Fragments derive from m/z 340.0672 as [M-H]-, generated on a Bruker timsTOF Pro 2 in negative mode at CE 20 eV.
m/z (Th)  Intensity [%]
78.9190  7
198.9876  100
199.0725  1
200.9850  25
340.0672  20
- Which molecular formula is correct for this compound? C14H20BrN3O2
- If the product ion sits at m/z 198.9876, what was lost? C7H11NO2
- Structural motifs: urea; pyridine; aryl bromide
- Structure, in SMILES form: Cc1ncc(NC(=O)NC2(C)CCCOC2)c(C)c1Br
